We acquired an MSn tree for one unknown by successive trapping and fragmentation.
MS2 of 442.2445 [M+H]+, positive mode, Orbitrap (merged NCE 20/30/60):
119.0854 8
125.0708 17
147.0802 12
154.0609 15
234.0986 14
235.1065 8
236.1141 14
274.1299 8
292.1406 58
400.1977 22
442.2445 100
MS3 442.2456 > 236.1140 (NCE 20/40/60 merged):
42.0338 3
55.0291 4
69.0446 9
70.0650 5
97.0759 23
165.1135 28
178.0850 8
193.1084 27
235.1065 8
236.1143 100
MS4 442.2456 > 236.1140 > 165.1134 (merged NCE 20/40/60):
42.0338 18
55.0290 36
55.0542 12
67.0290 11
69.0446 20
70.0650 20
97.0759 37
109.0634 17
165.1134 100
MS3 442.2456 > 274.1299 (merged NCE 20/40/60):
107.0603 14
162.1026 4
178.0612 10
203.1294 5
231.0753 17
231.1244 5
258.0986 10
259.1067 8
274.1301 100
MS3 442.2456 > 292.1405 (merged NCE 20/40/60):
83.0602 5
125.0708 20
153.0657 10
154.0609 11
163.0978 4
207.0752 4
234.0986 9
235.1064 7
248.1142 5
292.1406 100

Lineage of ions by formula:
C23H32N5O4+ -(C13H18O2)-> C10H14N5O2+
C23H32N5O4+ -(C10H16O2)-> C13H16N5O2+
C23H32N5O4+ -(C10H14O)-> C13H18N5O3+
Formula	C23H31N5O4
Smiles	Cc1ccc(C(C)C)c(OCC(O)Cn2c(N3CCCC3)nc3c2c(=O)[nH]c(=O)n3C)c1
